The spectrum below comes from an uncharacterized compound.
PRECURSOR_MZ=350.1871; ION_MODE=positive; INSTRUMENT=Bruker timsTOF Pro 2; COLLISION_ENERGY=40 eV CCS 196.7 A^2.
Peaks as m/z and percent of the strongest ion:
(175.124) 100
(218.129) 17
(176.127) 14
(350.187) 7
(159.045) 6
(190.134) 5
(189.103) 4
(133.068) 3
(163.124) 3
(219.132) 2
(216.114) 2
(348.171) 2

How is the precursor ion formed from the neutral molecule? [M+H]+. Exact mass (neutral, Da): 349.1790. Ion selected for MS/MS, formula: C21H24N3O2+. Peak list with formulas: 218.129 C12H16N3O+; 190.134 C11H16N3+; 189.103 C11H13N2O+; 175.124 C11H15N2+; 159.045 C10H7O2+. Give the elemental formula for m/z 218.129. C12H16N3O+. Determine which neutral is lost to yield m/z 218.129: C9H8O. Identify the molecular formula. C21H23N3O2. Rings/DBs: 12. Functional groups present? amide, benzene ring, pyridine, piperidine. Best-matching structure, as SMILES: O=C(NCc1ccc(N2CCCCC2)nc1)C1=Cc2ccccc2OC1. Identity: N-{[6-(piperidin-1-yl)pyridin-3-yl]methyl}-2H-chromene-3-carboxamide.
